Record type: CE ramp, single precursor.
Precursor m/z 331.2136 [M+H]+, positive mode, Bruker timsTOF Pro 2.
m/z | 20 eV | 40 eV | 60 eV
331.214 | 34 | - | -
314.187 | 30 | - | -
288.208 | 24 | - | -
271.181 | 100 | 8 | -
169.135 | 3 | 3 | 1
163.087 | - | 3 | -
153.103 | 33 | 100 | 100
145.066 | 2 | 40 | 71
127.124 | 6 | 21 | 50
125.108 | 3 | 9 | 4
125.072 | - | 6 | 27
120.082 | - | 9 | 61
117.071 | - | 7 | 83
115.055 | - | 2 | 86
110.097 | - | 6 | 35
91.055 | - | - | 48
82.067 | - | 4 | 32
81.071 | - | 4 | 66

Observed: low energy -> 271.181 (C17H23N2O+) base peak; high energy -> 153.103 (C8H13N2O+) base peak.
{"formula": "C18H26N4O2", "smiles": "Cc1ccccc1C(CC(=O)N1C2CCNCC1CC2)NC(N)=O"}
